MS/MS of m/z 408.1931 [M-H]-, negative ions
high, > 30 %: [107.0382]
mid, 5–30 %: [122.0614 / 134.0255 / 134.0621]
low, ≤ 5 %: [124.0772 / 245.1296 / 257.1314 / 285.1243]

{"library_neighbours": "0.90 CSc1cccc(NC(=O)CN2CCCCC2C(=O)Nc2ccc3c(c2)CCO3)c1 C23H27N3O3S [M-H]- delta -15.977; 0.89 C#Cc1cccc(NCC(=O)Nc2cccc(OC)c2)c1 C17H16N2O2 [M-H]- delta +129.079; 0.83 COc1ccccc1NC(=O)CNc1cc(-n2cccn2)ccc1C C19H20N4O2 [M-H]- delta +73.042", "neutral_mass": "409.2002", "formula": "C23H27N3O4", "fragments": "245.1296 C14H17N2O2-, 134.0621 C8H8NO-, 134.0255 C7H4NO2-, 122.0614 C7H8NO-, 107.0382 C6H5NO-", "smiles": "COc1ccccc1NC(=O)CN1CCCCC1C(=O)Nc1ccc2c(c1)CCO2", "instrument": "Bruker timsTOF Pro 2", "collision_energy": "40 eV", "ccs": "202.4"}
